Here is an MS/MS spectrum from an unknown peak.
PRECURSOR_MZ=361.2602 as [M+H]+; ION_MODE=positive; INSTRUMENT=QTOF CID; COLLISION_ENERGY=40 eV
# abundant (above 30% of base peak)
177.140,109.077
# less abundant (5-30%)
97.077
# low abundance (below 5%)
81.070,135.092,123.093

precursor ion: C20H33N4O2+
formula: C20H32N4O2
smiles: Cn1cc(CN2CCN(C(=O)C3CCCO3)CC2)c(C2CCCCC2)n1
name: 1-[(3-cyclohexyl-1-methyl-1H-pyrazol-4-yl)methyl]-4-(oxolane-2-carbonyl)piperazine
